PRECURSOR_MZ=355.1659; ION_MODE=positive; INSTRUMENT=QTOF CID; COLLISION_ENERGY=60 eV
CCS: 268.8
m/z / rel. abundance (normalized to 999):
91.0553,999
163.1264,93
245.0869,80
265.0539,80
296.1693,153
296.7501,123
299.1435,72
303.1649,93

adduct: [M+H]+
candidate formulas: C20H22N2O4 (+1.9 ppm), C18H24F2N2OS (+2.5 ppm), C14H24F2N2O6 (-4.6 ppm), C14H27ClN2O6 (+8.1 ppm); 65 CHNOPSFCl formulas within 10 ppm
formula: C20H22N2O4
smiles: CNC(=O)c1cc(OC)ccc1NC(=O)c1cc(C2CC2)oc1C1CC1
